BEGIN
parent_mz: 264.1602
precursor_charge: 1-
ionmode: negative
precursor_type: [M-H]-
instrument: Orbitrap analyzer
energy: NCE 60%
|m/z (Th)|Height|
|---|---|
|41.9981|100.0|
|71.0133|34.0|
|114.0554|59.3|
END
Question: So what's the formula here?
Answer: C15H23NO3
Question: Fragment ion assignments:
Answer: 114.0554 C5H8NO2-; 71.0133 C3H3O2-; 41.9981 CNO-
Question: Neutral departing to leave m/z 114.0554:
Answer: C10H14O
Question: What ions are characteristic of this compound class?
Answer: 41.9981 = cyanate
Question: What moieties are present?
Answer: carboxylic acid; amide
Question: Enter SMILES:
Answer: C1(C(=O)O)CC(NC(=O)C2C(C=C(C)C)C2(C)C)C1
